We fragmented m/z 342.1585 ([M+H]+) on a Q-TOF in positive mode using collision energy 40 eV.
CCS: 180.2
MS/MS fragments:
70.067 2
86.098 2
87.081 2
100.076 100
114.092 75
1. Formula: C16H24ClN3O3
2. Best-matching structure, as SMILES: CCC(C)(COc1ncccc1Cl)NC(=O)C1COCCN1C
3. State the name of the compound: N-{1-[(3-chloropyridin-2-yl)oxy]-2-methylbutan-2-yl}-4-methylmorpholine-3-carboxamide
